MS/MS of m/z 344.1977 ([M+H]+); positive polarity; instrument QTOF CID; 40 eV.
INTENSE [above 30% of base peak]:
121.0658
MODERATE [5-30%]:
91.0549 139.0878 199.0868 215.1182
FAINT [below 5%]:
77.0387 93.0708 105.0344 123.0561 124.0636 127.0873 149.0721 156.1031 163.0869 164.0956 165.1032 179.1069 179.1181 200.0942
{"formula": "C19H25N3O3", "name": "2-methoxy-1-[2-(5-methoxy-1,3-dimethyl-1H-pyrazol-4-yl)pyrrolidin-1-yl]-2-phenylethan-1-one", "smiles": "COc1c(C2CCCN2C(=O)C(OC)c2ccccc2)c(C)nn1C"}
